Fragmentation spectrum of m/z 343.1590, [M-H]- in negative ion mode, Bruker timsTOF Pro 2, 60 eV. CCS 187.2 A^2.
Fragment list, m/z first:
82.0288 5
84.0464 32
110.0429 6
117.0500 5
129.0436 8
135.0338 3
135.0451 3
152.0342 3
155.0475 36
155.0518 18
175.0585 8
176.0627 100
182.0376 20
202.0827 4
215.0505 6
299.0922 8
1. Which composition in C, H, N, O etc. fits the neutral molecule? C18H21FN4O2
2. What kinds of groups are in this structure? amide, lactam, benzene ring, pyrazole, aryl fluoride
3. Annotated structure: CC(C)C(C(=O)Nc1ccc(-n2cccn2)c(F)c1)N1CCCC1=O
